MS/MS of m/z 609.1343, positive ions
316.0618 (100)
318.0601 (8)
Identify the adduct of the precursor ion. [2M+Na]+. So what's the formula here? C14H15NO4S. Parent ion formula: C28H30N2NaO8S2+. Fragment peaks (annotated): 316.0618 C14H15NNaO4S+. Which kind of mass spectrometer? Bruker timsTOF Pro 2. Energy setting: 20 eV. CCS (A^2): 227.7.
